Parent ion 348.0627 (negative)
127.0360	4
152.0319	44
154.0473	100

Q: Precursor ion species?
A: [M-H]-
Q: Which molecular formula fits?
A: C16H13F2N3O2S
Q: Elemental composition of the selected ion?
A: C16H12F2N3O2S-
Q: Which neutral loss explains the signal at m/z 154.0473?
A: C8H6N2O2S
Q: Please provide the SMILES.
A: c12c(F)cc(F)cc1N(C(=O)C(=O)Nc1nc(C3CC3)cs1)CC2
Q: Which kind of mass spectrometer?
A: Bruker timsTOF Pro 2
Q: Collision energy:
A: 40 eV
Q: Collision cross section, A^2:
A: 193.3
